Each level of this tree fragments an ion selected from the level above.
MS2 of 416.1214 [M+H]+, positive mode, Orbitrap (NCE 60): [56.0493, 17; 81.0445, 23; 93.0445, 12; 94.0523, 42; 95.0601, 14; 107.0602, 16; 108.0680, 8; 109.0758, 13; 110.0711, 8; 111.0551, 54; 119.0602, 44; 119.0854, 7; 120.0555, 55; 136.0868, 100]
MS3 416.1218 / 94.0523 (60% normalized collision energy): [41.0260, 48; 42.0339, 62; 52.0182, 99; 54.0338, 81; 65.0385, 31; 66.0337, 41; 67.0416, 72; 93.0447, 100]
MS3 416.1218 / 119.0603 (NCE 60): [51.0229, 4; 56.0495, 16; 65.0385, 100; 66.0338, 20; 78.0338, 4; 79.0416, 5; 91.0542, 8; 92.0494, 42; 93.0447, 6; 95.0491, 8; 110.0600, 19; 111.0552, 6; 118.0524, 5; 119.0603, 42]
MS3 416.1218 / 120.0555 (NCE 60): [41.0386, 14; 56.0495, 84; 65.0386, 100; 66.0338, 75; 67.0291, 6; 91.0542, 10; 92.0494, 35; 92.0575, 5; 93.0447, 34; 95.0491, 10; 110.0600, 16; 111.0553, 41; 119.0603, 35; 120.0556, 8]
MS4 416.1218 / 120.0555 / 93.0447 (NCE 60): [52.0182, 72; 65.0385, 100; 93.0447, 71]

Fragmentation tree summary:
C21H17F3N3O3+, minus C16H11F3NO3 gives C5H6N2+
C21H17F3N3O3+, minus C14H10F3NO3 gives C7H7N2+
C21H17F3N3O3+, minus C15H11F3O3 gives C6H6N3+, minus CHN gives C5H5N2+
Formula: C21H16F3N3O3
Name: Eleclazine
Smiles: O=C1c2cc(-c3ccc(OC(F)(F)F)cc3)ccc2OCCN1Cc1ncccn1
